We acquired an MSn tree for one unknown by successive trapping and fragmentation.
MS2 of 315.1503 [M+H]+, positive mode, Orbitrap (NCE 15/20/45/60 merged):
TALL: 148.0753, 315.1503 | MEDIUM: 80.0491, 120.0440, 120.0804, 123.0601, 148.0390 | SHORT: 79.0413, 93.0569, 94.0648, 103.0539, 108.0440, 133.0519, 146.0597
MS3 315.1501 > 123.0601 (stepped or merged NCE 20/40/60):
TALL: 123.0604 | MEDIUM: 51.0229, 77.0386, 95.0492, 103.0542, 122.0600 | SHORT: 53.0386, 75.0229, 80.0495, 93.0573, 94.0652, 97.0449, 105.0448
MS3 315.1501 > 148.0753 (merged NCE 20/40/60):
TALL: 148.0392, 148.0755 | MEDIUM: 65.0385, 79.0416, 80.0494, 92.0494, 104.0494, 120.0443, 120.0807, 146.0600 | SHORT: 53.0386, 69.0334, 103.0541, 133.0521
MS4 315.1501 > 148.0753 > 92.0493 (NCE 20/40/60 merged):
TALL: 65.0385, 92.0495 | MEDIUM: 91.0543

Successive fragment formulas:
C18H20FN2O2+ -(C10H12N2O2)-> C8H8F+
C18H20FN2O2+ -(C9H10FNO)-> C9H10NO+ -(C3H4O)-> C6H6N+
{"formula": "C18H19FN2O2", "smiles": "Cc1ccc(CNC(=O)C2CCOC2c2ccncc2)cc1F"}
